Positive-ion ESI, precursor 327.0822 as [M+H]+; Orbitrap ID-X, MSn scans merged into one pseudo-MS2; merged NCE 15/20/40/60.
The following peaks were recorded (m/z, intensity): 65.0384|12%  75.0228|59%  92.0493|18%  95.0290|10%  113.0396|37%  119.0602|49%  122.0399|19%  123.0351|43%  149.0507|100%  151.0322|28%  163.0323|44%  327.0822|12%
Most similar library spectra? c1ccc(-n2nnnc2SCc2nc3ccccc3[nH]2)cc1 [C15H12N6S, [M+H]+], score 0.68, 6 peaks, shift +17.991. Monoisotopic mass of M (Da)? 326.0750. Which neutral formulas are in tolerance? C15H11FN6S (-0.2 ppm), C12H20FO5PS (-1.2 ppm), C14H18N2O3S2 (-2.9 ppm), C11H20Cl2N4OS (+4.4 ppm), C12H17F3N2OS2 (+4.6 ppm); 40 CHNOPSFCl formulas within 5 ppm. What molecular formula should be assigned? C15H11FN6S. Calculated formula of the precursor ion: C15H12FN6S+. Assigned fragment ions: 163.0323 C8H7N2S+; 151.0322 C7H7N2S+; 119.0602 C7H7N2+; 95.0290 C6H4F+; 75.0228 C6H3+. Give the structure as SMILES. Fc1ccc(-n2nnnc2CSc2nc3ccccc3[nH]2)cc1.
